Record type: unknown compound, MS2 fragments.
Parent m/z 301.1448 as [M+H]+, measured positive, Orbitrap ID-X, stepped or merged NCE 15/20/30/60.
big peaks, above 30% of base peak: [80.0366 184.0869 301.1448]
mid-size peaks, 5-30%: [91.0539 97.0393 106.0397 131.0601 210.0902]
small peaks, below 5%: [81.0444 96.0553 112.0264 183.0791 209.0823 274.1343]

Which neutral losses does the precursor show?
C7H8 (toluene) to 209.0823
Predicted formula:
C19H16N4
Enter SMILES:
c1ccc(CNc2c(-c3ccccc3)nc3ncccn23)cc1
